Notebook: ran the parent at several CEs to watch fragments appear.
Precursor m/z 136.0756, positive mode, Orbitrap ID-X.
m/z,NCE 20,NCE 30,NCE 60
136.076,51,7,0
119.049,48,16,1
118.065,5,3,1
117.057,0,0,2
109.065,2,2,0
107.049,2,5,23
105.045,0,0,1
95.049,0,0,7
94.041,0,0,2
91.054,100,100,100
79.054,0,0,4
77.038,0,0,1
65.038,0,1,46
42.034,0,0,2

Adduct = [M+H-H2O]+
Fragments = 119.049 C8H7O+; 107.049 C7H7O+; 91.054 C7H7+; 65.038 C5H5+
Formula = C8H11NO2
Smiles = NCC(O)c1ccc(O)cc1
Name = Octopamine
